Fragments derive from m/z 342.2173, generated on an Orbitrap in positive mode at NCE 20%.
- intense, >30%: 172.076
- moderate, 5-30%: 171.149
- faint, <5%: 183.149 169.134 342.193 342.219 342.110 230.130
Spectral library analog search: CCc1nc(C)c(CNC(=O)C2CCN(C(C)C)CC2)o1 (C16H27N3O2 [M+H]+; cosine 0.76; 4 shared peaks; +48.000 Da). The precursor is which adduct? [M+H]+. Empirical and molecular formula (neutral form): C20H27N3O2. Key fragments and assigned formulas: 172.076 C11H10NO+, 171.149 C9H19N2O+. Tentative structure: Cc1nc(-c2ccccc2)oc1CN1CCN(CC2CCCO2)CC1.
